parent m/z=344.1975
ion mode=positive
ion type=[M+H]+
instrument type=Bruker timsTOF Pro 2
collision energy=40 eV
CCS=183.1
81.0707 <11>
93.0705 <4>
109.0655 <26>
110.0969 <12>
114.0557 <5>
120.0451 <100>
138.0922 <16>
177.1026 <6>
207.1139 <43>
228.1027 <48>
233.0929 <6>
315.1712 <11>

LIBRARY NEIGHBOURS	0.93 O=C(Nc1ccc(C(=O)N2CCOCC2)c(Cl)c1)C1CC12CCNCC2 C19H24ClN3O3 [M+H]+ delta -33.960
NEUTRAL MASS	343.1896
CANDIDATE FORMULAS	C11H27ClFN7O2 (+1.0 ppm), C19H25N3O3 (+1.8 ppm), C14H26ClN7O (+4.3 ppm), C11H30ClN7OS (-5.5 ppm); 40 CHNOPSFCl formulas within 10 ppm
FORMULA	C19H25N3O3
FRAGMENTS	228.1027 C14H14NO2+, 207.1139 C11H15N2O2+, 120.0451 C7H6NO+
RDBE	9
SMILES	O=C(Nc1ccc(C(=O)N2CCOCC2)cc1)C1CC12CCNCC2
NAME	N-[4-(morpholine-4-carbonyl)phenyl]-6-azaspiro[2.5]octane-1-carboxamide
